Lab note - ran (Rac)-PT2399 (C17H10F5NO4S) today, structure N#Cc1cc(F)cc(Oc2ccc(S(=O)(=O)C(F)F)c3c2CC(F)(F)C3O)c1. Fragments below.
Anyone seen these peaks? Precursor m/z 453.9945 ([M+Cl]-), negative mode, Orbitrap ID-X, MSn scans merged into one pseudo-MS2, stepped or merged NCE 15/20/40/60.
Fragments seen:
|m/z|Height %|
|---|---|
|398.0098|100|
|348.0129|46|
|453.9928|44|
|136.0201|42|
|418.0162|18|
|244.0395|15|
|163.0197|11|
|368.0193|6|
|264.0456|6|
|236.0508|4|
|284.0518|4|
|282.0363|3|
|347.0057|3|
|262.0499|2|
